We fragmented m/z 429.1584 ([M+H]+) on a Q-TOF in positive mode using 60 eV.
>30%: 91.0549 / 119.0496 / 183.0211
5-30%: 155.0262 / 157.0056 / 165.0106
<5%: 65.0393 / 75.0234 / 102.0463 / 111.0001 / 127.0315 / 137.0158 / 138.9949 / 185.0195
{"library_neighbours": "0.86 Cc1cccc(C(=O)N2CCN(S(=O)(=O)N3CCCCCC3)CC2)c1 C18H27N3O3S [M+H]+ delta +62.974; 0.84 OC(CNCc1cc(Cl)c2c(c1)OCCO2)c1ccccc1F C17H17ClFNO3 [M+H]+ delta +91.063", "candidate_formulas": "C20H26ClFN2O5 (-0.7 ppm), C23H25ClN2O4 (+2.0 ppm), C19H18F2N8O2 (-2.2 ppm), C19H29N2O5PS (-5.5 ppm), C23H24O8 (+9.4 ppm); 204 CHNOPSFCl formulas within 10 ppm", "formula": "C23H25ClN2O4", "smiles": "Cc1ccc(C(=O)N2CCCC(C(=O)NCc3cc(Cl)c4c(c3)OCCO4)C2)cc1", "name": "N-[(8-chloro-2,3-dihydro-1,4-benzodioxin-6-yl)methyl]-1-(4-methylbenzoyl)piperidine-3-carboxamide"}
